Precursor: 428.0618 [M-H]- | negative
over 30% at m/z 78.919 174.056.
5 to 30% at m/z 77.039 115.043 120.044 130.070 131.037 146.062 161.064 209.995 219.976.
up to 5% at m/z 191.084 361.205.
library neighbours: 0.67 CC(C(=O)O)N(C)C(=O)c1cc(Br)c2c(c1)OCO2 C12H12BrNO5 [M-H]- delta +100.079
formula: C20H20BrN3O3
fragments: 174.056 C10H8NO2-, 131.037 C8H5NO-, 78.919 Br-
diagnostic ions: 78.919 = bromide
smiles: CC(NC(=O)c1ccccc1)C(=O)N1CCNC(=O)C1c1ccc(Br)cc1
instrument: Bruker timsTOF Pro 2
collision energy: 40 eV
ccs: 197.2
